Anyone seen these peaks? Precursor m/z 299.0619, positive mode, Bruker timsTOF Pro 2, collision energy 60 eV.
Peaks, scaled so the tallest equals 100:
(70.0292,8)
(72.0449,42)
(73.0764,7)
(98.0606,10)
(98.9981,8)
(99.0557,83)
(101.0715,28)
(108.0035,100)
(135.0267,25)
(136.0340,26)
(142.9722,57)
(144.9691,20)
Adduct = [M+H]+
Formula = C13H15ClN2O2S
Smiles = O=C1CN(C(=O)CCSc2ccccc2Cl)CCN1
